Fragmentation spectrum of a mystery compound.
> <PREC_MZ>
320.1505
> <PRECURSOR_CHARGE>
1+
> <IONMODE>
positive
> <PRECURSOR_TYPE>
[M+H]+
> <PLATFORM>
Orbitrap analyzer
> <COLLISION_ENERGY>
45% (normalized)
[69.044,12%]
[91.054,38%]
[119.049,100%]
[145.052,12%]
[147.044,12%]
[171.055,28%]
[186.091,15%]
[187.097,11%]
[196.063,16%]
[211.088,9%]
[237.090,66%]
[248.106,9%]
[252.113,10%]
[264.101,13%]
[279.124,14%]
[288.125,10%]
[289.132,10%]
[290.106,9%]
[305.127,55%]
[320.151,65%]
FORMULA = C18H17N5O
GROUPS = methoxy, benzene ring, imidazole, pyrazole, pyrimidine
SMILES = COc1ccccc1-c1c(C)nn2c(-n3ccnc3)cc(C)nc12
NAME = 7-(1H-imidazol-1-yl)-3-(2-methoxyphenyl)-2,5-dimethylpyrazolo[1,5-a]pyrimidine
